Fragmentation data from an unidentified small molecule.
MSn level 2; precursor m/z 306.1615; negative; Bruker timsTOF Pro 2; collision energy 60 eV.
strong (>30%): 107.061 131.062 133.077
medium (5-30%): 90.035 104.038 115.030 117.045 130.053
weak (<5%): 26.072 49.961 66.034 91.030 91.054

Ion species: [M-H]-. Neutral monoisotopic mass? 307.1685. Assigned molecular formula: C19H21N3O. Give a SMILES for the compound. O=C(NCC1CC1c1ccccc1)c1cnc(C)nc1C1CC1.
